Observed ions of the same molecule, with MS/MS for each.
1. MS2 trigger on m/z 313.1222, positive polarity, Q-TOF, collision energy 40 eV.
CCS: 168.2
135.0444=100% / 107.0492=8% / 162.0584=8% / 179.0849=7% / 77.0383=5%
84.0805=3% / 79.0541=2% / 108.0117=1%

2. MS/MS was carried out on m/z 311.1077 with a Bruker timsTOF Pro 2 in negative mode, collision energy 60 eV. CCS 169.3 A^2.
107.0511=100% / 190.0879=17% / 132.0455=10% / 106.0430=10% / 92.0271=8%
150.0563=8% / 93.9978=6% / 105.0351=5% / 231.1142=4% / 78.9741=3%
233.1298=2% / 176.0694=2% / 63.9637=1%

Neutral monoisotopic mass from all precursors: 312.1149 from 313.1222 as [M+H]+, 312.1150 from 311.1077 as [M-H]-.
1. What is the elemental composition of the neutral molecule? C14H20N2O4S
2. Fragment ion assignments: from the [M-H]- precursor, 190.0879 C11H12NO2-, 132.0455 C8H6NO-, 107.0511 C7H7O-, 106.0430 C7H6O-, 92.0271 C6H4O-
3. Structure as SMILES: Cc1ccc(C(=O)NCC2CCN(S(C)(=O)=O)C2)c(O)c1
